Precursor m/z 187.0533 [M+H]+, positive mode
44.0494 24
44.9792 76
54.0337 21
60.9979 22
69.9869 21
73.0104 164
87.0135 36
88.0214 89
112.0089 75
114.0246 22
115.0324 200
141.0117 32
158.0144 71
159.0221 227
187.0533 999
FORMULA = C7H10N2O2S
NEUTRAL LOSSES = C2H4 (ethylene) to 159.0221
SMILES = CCNc1nc(C)c(C(=O)O)s1
INSTRUMENT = Orbitrap ID-X
COLLISION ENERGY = NCE 20/45/60 merged
